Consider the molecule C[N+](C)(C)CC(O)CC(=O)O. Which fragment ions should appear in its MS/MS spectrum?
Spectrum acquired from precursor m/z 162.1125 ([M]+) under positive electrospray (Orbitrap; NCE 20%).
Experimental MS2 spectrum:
60.0805 : 19% [C3H10N+]
85.0281 : 4% [C4H5O2+]
102.0911 : 6% [C5H12NO+]
103.0387 : 22% [C4H7O3+]
162.1124 : 100% [C7H16NO3+]
